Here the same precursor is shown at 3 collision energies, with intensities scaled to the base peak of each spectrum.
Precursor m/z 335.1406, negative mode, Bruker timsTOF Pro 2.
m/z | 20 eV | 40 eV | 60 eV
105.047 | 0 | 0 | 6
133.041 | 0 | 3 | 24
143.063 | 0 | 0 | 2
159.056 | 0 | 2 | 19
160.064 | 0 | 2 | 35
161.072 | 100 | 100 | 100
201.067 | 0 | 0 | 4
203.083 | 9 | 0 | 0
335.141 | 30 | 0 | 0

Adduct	[M-H]-
Formula	C20H20N2O3
Smiles	O=C(CC1OCCc2ccccc21)Nc1ccc2c(c1)CCC(=O)N2
